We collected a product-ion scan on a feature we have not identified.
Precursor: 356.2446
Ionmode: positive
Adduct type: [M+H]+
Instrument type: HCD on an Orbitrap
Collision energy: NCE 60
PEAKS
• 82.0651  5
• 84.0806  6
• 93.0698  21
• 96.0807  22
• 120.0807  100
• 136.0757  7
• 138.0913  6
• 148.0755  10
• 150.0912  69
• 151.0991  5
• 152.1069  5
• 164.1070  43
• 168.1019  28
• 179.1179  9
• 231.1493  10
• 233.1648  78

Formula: C20H29N5O
Smiles: COc1c(C)cnc(CN2CCCC(N(C)c3ncc(C)cn3)C2)c1C
